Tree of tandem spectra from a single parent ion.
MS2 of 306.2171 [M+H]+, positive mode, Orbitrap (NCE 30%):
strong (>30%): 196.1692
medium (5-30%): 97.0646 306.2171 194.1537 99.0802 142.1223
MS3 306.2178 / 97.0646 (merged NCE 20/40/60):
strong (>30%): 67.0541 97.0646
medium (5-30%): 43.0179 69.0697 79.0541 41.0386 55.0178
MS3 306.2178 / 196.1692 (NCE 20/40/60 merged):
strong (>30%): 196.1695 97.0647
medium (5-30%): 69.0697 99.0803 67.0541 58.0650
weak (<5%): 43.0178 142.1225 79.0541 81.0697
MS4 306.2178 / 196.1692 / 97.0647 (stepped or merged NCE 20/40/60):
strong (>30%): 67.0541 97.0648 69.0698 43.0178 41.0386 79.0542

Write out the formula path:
C17H28N3O2+, minus C11H19N3O gives C6H9O+
C17H28N3O2+, minus C5H6N2O gives C12H22NO+, minus C6H13N gives C6H9O+
{"formula": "C17H27N3O2", "smiles": "C1CC(CN2CCCC(COc3ncc(C)cn3)C2)CCO1"}
